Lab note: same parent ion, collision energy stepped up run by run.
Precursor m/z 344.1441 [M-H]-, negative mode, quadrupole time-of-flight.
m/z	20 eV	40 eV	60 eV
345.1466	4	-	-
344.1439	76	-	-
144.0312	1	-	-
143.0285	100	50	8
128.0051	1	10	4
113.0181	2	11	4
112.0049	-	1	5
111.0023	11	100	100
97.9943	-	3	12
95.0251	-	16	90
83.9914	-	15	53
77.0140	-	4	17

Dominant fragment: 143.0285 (C5H7N2OS-) at low energy, 111.0023 (C4H3N2S-) at high energy.
1. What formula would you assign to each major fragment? 143.0285 C5H7N2OS-, 113.0181 C4H5N2S-, 111.0023 C4H3N2S-, 97.9943 C3H2N2S-, 83.9914 C3H2NS-
2. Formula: C18H23N3O2S
3. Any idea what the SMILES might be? COCc1csc(NC(=O)NCC2CCc3ccccc3CC2)n1
